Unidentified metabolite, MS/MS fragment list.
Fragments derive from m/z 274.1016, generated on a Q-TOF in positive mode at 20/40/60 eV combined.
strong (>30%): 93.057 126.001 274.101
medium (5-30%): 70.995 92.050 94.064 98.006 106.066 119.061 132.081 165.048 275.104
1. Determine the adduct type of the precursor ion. [M+H]+
2. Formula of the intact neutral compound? C14H15N3OS
3. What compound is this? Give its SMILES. Cc1ncsc1C(=O)N(Cc1cccnc1)C1CC1
